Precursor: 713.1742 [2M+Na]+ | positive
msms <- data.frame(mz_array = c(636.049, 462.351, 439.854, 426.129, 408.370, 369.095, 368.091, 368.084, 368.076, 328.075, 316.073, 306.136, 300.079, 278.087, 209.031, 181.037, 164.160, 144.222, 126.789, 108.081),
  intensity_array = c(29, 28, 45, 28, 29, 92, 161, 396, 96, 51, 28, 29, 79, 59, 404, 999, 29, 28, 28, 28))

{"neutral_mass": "345.0925", "formula": "C17H13F2N3O3", "precursor_ion": "C34H26F4N6NaO6+", "fragments": "181.037 C9H6N2NaO+", "smiles": "O=C(Cc1n[nH]c(=O)c2ccccc12)Nc1ccccc1OC(F)F", "instrument": "Bruker timsTOF Pro 2", "collision_energy": "60 eV", "ccs": "237.0"}
